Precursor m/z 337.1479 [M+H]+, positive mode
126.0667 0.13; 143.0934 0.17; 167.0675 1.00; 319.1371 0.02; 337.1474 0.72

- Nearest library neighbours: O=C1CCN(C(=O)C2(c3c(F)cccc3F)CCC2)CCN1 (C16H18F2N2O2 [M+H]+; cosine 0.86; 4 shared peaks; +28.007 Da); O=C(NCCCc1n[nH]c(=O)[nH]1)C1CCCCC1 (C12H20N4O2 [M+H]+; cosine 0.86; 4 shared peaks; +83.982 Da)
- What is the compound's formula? C16H18F2N4O2
- Translate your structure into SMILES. C(CCNC(=O)C1(c2ccc(F)cc2F)CCC1)c1nc(=O)[nH][nH]1
- Instrument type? Bruker timsTOF Pro 2
- Collision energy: 20 eV
- Collision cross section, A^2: 179.6
